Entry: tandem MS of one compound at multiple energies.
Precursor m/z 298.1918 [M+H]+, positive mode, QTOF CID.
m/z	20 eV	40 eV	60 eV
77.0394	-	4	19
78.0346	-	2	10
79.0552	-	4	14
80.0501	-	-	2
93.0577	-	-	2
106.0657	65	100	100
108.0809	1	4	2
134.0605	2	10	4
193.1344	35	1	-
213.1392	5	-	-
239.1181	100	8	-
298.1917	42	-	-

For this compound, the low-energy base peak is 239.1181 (C15H15N2O+) and the high-energy base peak is 106.0657 (C7H8N+).
{"fragments": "239.1181 C15H15N2O+, 193.1344 C11H17N2O+, 134.0605 C8H8NO+, 106.0657 C7H8N+, 78.0346 C5H4N+, 77.0394 C6H5+", "formula": "C18H23N3O", "smiles": "Cc1cc(NCc2cccnc2C)ccc1C(=O)NC(C)C"}
